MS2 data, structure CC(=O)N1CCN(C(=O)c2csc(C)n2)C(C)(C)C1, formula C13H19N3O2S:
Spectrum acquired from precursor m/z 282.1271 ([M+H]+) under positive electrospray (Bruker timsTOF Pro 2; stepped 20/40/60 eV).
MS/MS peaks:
peaks = {83.990: 8, 98.006: 4, 98.096: 3, 114.091: 4, 125.017: 58, 126.001: 46, 140.107: 13, 169.044: 100, 171.040: 6, 222.106: 7, 240.117: 24, 282.127: 29}
CCS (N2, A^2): 161.9
